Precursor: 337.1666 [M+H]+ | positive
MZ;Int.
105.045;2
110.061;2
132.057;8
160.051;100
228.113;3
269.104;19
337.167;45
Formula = C19H20N4O2
Fragments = 269.104 C14H13N4O2+, 228.113 C13H14N3O+, 160.051 C8H6N3O+, 132.057 C7H6N3+
Smiles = O=C(Nc1nc2ccccc2n1C1CCCC1)c1cc(C2CC2)on1
Instrument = Bruker timsTOF Pro 2
Collision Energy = stepped 20/40/60 eV
Ccs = 183.4
